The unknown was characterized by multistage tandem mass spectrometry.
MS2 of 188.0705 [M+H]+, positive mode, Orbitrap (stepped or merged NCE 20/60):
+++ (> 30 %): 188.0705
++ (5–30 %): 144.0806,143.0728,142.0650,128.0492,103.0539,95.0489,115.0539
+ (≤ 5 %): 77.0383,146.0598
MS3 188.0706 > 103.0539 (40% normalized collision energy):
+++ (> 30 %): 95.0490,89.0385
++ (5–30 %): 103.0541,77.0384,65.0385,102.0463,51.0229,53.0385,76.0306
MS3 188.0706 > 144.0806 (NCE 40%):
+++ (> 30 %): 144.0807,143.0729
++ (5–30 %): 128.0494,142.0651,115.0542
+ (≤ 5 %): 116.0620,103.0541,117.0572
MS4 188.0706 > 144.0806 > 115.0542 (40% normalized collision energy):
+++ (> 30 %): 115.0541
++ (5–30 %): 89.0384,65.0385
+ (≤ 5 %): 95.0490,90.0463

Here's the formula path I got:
C11H10NO2+ -(CO2)-> C10H10N+ -(CH3N)-> C9H7+
- What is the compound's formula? C11H9NO2
- Tentative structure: Cc1ccc2cc(C(=O)O)ccc2n1
